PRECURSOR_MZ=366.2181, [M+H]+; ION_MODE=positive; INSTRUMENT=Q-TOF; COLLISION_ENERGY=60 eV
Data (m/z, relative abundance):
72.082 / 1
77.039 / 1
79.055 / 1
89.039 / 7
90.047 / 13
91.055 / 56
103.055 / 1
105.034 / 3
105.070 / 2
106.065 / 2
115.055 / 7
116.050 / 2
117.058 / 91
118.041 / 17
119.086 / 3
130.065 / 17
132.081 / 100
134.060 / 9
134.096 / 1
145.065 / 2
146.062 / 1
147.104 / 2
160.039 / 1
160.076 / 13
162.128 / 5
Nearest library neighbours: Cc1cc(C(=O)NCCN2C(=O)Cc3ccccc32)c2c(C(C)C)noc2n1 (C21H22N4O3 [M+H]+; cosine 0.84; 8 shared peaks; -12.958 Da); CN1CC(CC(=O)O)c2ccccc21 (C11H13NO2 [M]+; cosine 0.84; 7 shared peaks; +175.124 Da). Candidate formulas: C22H27N3O2 (+1.4 ppm), C20H32NO3P (-3.2 ppm), C17H33FNO4P (-6.3 ppm), C19H31N3O2S (-7.9 ppm); 35 CHNOPSFCl formulas within 10 ppm. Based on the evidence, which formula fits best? C22H27N3O2. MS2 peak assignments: 132.081 C9H10N+; 117.058 C8H7N+; 91.055 C7H7+. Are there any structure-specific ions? 105.034 = benzoyl, 91.055 = benzyl/tropylium. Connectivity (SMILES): CCN(CC)C(=O)c1ccc(CNC(=O)C2CCCc3cccnc32)cc1.
